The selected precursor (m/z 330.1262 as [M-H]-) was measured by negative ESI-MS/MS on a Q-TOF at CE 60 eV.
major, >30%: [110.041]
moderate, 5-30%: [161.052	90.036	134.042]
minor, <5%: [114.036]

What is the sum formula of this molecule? C17H18FN3O3
Enter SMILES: CC1CC(C(=O)O)CCN1C(=O)c1ccn(-c2ccc(F)cc2)n1
